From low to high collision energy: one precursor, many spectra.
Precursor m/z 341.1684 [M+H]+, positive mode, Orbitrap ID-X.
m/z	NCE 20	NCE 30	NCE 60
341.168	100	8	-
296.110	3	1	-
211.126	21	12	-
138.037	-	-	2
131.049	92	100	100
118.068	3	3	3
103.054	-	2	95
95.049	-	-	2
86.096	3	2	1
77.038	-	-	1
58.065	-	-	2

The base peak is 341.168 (C20H25N2OS+) when the collision energy is low and 131.049 (C9H7O+) when it is high.
1. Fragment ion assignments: 211.126 C11H19N2S+; 131.049 C9H7O+; 103.054 C8H7+
2. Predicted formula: C20H24N2OS
3. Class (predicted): Phenylpropanoids and polyketides > Cinnamic acids and derivatives > Cinnamic acid amides
4. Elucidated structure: CN(C)CCCSc1ccccc1NC(=O)C=Cc1ccccc1
5. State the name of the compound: Cinanserin
